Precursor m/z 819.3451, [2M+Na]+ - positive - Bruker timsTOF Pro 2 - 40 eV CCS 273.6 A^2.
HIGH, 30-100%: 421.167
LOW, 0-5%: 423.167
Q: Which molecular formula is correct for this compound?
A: C21H26N4O2S
